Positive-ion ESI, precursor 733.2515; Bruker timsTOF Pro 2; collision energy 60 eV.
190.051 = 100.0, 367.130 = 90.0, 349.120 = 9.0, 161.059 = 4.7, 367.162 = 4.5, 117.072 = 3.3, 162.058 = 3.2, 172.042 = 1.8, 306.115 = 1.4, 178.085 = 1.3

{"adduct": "[2M+H]+", "neutral_mass": "366.1216", "formula": "C20H18N2O5", "fragments": "367.130 C20H19N2O5+; 349.120 C20H17N2O4+; 190.051 C10H8NO3+", "smiles": "CC1Oc2c(cccc2C(=O)N2CCc3c(cccc3C(=O)O)C2)NC1=O"}
